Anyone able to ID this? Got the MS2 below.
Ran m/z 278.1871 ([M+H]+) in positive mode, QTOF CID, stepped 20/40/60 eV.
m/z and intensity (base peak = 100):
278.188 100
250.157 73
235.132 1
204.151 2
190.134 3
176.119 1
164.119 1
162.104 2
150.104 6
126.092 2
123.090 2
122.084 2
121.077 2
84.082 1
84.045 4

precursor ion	C15H24N3O2+
fragments	250.157 C13H20N3O2+, 150.104 C8H12N3+, 84.045 C4H6NO+
formula	C15H23N3O2
smiles	CCOC(=O)C1CCCN(c2cc(C)nc(CC)n2)C1
